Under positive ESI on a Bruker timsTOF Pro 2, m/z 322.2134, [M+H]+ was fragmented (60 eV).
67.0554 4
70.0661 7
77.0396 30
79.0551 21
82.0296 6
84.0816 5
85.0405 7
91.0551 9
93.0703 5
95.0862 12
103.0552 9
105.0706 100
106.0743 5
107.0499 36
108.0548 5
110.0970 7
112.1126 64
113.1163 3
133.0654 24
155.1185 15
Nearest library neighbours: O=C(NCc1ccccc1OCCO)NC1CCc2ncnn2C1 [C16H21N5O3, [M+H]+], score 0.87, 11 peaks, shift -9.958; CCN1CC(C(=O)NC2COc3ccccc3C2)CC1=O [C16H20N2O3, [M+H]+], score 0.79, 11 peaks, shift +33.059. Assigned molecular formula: C17H27N3O3. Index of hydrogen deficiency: 6. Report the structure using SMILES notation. O=C(NCc1ccccc1OCCO)NCC1CCCCCN1.
